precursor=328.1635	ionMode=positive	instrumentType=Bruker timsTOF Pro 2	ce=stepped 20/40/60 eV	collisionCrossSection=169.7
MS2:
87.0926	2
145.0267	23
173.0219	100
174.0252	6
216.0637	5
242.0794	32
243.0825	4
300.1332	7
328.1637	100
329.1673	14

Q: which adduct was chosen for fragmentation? [M+H]+. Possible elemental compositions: C12H26ClN3O5 (+0.4 ppm), C18H24ClF2N (-0.9 ppm), C16H20F3N3O (+1.2 ppm); 36 CHNOPSFCl formulas within 10 ppm. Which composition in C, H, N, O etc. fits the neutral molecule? C16H20F3N3O. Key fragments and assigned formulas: 300.1332 C14H17F3N3O+; 242.0794 C12H11F3NO+; 216.0637 C10H9F3NO+; 173.0219 C8H4F3O+; 145.0267 C7H4F3+. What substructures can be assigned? amide, secondary amine, tertiary amine, benzene ring, piperazine, pyrrolidine, aryl fluoride. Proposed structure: O=C(c1cccc(C(F)F)c1F)N1CCC(N2CCNCC2)C1.
